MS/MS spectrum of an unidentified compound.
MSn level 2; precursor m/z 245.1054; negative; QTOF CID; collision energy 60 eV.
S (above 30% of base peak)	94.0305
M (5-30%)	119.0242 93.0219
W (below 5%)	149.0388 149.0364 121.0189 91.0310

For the [M-H]- case the neutral comes to 245.1054 + 1.0073 = 246.1127 Da.
Candidates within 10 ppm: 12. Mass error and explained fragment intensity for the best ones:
C9H15FN4O3 -0.6 ppm, 87%
C10H19N2O3P -2.7 ppm, 87%
C12H14N4O2 +4.1 ppm, 99%
C7H15ClN8 +7.5 ppm, 87%
C9H18N4O2S -9.6 ppm, 87%
Note: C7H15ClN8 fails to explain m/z 121.0189, but C12H14N4O2 accounts for it as C6H3NO2-.
Top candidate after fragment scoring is C12H14N4O2 at +4.1 ppm with RDBE 8.
Assign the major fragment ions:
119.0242 C6H3N2O-, loss of C6H10N2O
94.0305 C5H4NO-, loss of C7H9N3O
Putative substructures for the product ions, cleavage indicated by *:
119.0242 *NC(=O)c1ccc(*)nc1
94.0305 *c1ccc(O)nc1
All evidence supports C12H14N4O2 with the connectivity c1cnn(CCCNC(=O)c2ccc(O)nc2)c1.
